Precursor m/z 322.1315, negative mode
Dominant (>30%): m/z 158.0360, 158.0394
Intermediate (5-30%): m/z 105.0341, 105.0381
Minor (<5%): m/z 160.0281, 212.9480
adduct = [M-H]-
candidate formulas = C10H22F4N3O2P (+0.6 ppm), C12H20F3N5S (-1.2 ppm), C17H17N5O2 (+1.7 ppm), C8H20F3N5O5 (-8.9 ppm); 35 CHNOPSFCl formulas within 10 ppm
formula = C17H17N5O2
precursor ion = C17H16N5O2-
fragments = 105.0341 C7H5O-
rdbe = 12
smiles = COC(C(=O)Nc1cccc(-c2nnnn2C)c1)c1ccccc1
name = 2-methoxy-N-[3-(1-methyl-1H-1,2,3,4-tetrazol-5-yl)phenyl]-2-phenylacetamide
instrument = Bruker timsTOF Pro 2
collision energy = 60 eV
ccs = 180.5
